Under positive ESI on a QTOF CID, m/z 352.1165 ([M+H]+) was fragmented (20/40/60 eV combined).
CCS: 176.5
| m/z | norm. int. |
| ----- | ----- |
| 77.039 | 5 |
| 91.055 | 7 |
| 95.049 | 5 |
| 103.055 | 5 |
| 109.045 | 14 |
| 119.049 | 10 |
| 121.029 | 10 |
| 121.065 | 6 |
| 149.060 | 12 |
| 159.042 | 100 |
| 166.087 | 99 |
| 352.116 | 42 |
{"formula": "C18H16F3NO3", "groups": "amide; benzene ring; trifluoromethyl", "smiles": "O=C(Cc1cccc(C(F)(F)F)c1)NCC1COc2ccccc2O1"}
